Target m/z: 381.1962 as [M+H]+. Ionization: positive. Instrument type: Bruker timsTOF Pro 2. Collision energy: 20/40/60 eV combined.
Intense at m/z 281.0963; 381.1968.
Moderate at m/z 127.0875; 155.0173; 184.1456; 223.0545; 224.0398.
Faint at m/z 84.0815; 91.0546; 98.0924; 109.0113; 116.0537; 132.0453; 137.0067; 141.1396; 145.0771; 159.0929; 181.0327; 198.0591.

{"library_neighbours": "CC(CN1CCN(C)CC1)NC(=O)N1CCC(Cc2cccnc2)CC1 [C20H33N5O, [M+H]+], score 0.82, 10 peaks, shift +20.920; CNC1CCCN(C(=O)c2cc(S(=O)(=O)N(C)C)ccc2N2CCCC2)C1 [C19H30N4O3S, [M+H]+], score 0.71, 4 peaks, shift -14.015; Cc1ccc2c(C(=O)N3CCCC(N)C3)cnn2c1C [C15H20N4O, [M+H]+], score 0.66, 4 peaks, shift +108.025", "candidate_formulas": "C26H24N2O (+0.2 ppm), C18H28N4O3S (+1.9 ppm), C17H30ClF5O (-4.2 ppm); 64 CHNOPSFCl formulas within 10 ppm", "formula": "C18H28N4O3S", "precursor_ion": "C18H29N4O3S+", "diagnostic_ions": "91.0546 = benzyl/tropylium", "smiles": "CC(CN1CCN(C)CC1)NC(=O)N1CCS(=O)(=O)c2ccccc2C1"}
